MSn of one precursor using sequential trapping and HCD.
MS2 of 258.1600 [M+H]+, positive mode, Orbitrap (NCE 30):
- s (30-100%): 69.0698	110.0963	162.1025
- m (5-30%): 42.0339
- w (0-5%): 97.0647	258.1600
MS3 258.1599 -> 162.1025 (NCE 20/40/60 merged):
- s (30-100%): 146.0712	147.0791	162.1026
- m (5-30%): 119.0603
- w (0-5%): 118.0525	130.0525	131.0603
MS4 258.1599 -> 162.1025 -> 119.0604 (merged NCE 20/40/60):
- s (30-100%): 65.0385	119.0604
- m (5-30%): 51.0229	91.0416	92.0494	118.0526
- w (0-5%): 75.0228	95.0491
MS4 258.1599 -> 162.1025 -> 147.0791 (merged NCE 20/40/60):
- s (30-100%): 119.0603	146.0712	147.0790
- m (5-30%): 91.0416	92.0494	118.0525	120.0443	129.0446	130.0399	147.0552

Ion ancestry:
C15H20N3O+ -(C6H8O)-> C9H12N3+ -(C2H5N)-> C7H7N2+
C15H20N3O+ -(C6H8O)-> C9H12N3+ -(CH3)-> C8H9N3+
What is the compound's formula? C15H19N3O. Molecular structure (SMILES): CN(C(=O)C1CCCC1)c1nc2ccccc2n1C.
